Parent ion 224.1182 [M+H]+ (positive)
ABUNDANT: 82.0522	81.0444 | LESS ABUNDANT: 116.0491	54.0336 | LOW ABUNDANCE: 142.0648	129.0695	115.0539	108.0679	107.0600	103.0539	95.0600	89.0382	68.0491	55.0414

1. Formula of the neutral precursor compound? C14H13N3
2. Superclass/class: Imidazopyridines
3. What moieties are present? nitrile; benzene ring; imidazole
4. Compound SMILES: N#Cc1ccc(C2CCCc3cncn32)cc1
5. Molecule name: Fadrozole
6. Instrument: Orbitrap ID-X
7. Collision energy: 60% (normalized)
